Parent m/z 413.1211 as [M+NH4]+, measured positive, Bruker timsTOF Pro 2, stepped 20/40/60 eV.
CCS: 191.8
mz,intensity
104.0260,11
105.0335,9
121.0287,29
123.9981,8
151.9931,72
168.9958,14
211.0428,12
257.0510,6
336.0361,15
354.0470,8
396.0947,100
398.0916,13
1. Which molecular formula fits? C18H21NO5S2
2. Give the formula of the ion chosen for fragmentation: C18H25N2O5S2+
3. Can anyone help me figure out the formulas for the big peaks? 396.0947 C18H22NO5S2+, 354.0470 C15H16NO5S2+, 336.0361 C15H14NO4S2+, 211.0428 C10H11O3S+, 168.9958 C7H5O3S+, 151.9931 C7H4O2S+, 105.0335 C7H5O+, 104.0260 C7H4O+
4. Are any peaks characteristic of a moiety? 105.0335 = benzoyl
5. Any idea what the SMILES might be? CC(C)S(=O)(=O)c1ccc(C(=O)N(C)c2ccc(S(C)(=O)=O)cc2)cc1
